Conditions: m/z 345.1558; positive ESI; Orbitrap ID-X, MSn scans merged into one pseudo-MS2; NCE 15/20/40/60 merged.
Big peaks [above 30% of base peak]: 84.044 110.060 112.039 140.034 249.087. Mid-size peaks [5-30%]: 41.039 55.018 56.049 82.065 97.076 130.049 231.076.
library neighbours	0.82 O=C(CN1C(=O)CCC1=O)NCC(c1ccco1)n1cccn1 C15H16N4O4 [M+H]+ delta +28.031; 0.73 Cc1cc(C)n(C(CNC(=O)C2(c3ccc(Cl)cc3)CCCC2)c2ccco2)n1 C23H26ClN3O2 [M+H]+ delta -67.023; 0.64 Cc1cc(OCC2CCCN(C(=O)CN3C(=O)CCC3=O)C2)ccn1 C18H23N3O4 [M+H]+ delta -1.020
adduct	[M+H]+
formula	C17H20N4O4
smiles	Cc1cc(C)n(C(CNC(=O)CN2C(=O)CCC2=O)c2ccco2)n1
